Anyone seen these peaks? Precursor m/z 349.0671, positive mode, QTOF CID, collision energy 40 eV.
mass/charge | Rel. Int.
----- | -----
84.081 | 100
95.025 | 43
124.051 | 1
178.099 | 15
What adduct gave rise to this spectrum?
[M+H]+
What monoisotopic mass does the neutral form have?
348.0586
Parent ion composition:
C15H18BrN4O+
Can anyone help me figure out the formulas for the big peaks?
178.099 C9H12N3O+, 95.025 C4H3N2O+, 84.081 C5H10N+
Q: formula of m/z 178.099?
C9H12N3O+
Which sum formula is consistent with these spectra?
C15H17BrN4O
Unsaturation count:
9
Substructures:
amide, aniline nitrogen, benzene ring, piperidine, pyrazole, aryl bromide
Annotated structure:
n1cc(C(=O)N2CCCC(Nc3cccc(Br)c3)C2)c[nH]1
